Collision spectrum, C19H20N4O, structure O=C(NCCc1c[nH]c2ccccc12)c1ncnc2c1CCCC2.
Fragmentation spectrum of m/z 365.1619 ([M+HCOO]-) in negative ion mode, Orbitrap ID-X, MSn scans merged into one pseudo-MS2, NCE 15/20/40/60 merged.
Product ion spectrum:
41.998 53 CNO-
44.998 19
133.077 3 C8H9N2-
176.083 30 C9H10N3O-
319.156 100 C19H19N4O-
